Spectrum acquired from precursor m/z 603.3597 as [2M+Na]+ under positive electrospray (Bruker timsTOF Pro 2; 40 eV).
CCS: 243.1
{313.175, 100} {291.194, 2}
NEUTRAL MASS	290.1855
FORMULA	C14H22N6O
PRECURSOR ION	C28H44N12NaO2+
